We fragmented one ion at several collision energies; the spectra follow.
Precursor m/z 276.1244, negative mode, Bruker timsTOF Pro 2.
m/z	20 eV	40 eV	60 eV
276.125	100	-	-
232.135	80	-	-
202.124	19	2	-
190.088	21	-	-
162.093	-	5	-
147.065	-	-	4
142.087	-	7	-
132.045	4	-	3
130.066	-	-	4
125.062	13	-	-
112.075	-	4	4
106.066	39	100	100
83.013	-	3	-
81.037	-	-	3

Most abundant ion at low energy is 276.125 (C15H18NO4-); at high energy it is 106.066 (C7H8N-).
What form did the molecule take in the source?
[M-H]-
Peak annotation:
232.135 C14H18NO2-, 202.124 C13H16NO-, 190.088 C11H12NO2-, 125.062 C7H9O2-, 106.066 C7H8N-
Neutral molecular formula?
C15H19NO4
Name:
4-methyl-3-[3-(oxolan-2-yl)propanamido]benzoic acid
Output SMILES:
Cc1ccc(C(=O)O)cc1NC(=O)CCC1CCCO1
